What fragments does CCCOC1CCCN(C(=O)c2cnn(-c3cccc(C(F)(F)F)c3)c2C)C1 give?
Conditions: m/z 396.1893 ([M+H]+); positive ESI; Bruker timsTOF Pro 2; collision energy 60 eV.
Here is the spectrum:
> 30 %: 253.059 [C12H8F3N2O+]
5–30 %: 186.053 145.027 [C7H4F3+] 198.053 184.038 205.058 [C11H7F2N2+] 225.064 [C11H8F3N2+] 233.052 [C12H7F2N2O+]
Ion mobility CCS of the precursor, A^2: 195.8
